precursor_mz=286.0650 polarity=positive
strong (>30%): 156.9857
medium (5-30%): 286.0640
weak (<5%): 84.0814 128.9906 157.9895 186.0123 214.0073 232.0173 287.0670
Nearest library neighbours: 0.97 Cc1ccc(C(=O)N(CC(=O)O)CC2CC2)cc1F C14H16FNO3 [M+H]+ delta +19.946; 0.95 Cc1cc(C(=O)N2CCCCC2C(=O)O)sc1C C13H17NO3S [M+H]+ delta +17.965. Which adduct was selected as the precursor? [M+H]+. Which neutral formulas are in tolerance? C13H13ClFNO3 (+3.2 ppm), C12H16NO3PS (-4.0 ppm), C7H14ClFN5O2P (+6.9 ppm), C10H11N3O7 (-6.9 ppm), C6H16ClN7S2 (-7.0 ppm); 41 CHNOPSFCl formulas within 10 ppm. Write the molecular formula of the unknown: C13H13ClFNO3. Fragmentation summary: 232.0173 C9H8ClFNO3+; 186.0123 C8H6ClFNO+; 156.9857 C7H3ClFO+. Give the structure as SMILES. c1(C(=O)N(CC(=O)O)CC2CC2)ccc(Cl)c(F)c1. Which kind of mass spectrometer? Bruker timsTOF Pro 2. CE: 20 eV. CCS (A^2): 161.2.
